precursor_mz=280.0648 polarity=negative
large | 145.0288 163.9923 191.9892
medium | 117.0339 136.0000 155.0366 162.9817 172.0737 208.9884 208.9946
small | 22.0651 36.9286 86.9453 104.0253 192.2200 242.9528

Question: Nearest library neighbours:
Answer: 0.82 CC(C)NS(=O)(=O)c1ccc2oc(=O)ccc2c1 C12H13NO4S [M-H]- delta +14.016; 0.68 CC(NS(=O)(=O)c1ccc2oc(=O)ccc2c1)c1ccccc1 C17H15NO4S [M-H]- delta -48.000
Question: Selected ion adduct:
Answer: [M-H]-
Question: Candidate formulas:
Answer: C13H15NO4S (-0.4 ppm), C12H13FN3O2P (-3.1 ppm), C10H13F2NO6 (+3.5 ppm); 31 CHNOPSFCl formulas within 10 ppm
Question: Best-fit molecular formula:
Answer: C13H15NO4S
Question: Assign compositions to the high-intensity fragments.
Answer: 208.9884 C9H5O4S-; 163.9923 C8H4O2S-; 145.0288 C9H5O2-
Question: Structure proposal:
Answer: CC(C)CNS(=O)(=O)c1ccc2oc(=O)ccc2c1
Question: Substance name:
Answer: N-(2-methylpropyl)-2-oxo-2H-chromene-6-sulfonamide
Question: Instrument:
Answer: Bruker timsTOF Pro 2
Question: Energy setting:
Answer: 40 eV
Question: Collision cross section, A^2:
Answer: 171.8
